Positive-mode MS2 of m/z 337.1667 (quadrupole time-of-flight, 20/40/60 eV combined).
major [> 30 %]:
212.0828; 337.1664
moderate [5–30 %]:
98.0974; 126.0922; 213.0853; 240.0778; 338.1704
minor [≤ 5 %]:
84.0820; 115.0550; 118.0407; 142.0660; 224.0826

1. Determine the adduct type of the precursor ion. [M+H]+
2. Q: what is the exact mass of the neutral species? 336.1586
3. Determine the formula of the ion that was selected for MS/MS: C19H21N4O2+
4. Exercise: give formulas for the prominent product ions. 240.0778 C13H10N3O2+, 212.0828 C12H10N3O+, 98.0974 C6H12N+, 84.0820 C5H10N+
5. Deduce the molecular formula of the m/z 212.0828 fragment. C12H10N3O+
6. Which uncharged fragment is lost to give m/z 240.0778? C6H11N
7. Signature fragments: 84.0820 = tetrahydropyridinium (piperidine type)
8. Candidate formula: C19H20N4O2
9. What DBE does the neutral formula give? 12
10. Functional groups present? tertiary amine; benzene ring; pyridine; piperidine
11. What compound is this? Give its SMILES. CN1CCCC(c2nc(-c3ccc(Oc4ccccc4)nc3)no2)C1
